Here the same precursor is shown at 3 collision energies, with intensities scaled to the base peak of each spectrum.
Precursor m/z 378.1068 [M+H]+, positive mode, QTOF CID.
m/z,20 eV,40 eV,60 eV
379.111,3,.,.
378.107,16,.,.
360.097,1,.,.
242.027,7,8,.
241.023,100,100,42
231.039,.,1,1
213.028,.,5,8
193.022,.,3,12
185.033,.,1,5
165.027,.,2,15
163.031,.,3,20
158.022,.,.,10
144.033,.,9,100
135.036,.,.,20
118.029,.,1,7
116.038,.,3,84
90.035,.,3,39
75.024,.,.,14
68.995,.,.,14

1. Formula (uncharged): C18H14F3N3O3
2. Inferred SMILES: COc1cc(C)ccc1NC(=O)c1ccc(-c2noc(C(F)(F)F)n2)cc1
